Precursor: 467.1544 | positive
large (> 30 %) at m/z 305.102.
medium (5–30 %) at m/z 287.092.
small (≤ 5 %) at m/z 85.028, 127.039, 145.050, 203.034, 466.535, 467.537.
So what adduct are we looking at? [M+H]+
Candidate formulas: C22H26O11 (-0.8 ppm), C13H32Cl2N8O2S2 (+1.0 ppm), C25H29Cl2FO3 (-1.4 ppm), C15H26N6O9S (-2.3 ppm), C17H29ClFN6O2PS (-2.5 ppm); 165 CHNOPSFCl formulas within 5 ppm
Which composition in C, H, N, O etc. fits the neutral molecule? C22H26O11
Peak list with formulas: 305.102 C16H17O6+; 287.092 C16H15O5+; 203.034 C11H7O4+; 85.028 C4H5O2+
Which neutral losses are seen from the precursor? C6H10O5 (an anhydrohexose) to 305.102; C6H12O6 (a hexose) to 287.092
Enter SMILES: CC(C)(OC1OC(CO)C(O)C(O)C1O)C(O)COc1c2ccoc2cc2oc(=O)ccc12
MS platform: Orbitrap ID-X
Energy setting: NCE 20%
